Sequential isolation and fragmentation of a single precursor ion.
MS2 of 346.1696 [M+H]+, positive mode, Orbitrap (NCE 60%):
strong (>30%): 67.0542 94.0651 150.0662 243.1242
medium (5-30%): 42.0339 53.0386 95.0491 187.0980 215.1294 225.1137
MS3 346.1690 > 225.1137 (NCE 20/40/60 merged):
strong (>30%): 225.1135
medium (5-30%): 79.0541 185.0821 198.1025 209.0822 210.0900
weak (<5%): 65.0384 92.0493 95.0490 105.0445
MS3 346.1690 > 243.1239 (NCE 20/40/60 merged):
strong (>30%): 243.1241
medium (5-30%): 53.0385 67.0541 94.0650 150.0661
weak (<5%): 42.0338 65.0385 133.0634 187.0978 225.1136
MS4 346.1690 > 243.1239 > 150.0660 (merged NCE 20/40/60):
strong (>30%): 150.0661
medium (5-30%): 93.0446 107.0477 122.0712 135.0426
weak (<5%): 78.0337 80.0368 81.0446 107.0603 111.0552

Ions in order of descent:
C17H24N5OS+ -(C4H11NOS)-> C13H13N4+
C17H24N5OS+ -(C4H9NS)-> C13H15N4O+
- Formula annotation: C17H23N5OS
- Please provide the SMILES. c1(N2CCCC(C(=O)N3CCSCC3)C2)nc2cccnc2n1C
